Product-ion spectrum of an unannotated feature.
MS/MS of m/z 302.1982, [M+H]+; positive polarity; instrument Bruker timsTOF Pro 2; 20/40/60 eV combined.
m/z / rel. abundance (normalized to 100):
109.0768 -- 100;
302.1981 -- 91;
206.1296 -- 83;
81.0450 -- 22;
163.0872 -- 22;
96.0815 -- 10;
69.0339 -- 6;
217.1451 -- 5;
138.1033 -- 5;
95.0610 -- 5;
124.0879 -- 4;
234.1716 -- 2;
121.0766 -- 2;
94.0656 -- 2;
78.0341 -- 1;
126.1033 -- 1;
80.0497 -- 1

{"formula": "C16H23N5O", "smiles": "CCn1ccnc1CN1CCCC(c2noc(C3CC3)n2)C1", "name": "3-(5-cyclopropyl-1,2,4-oxadiazol-3-yl)-1-[(1-ethyl-1H-imidazol-2-yl)methyl]piperidine"}
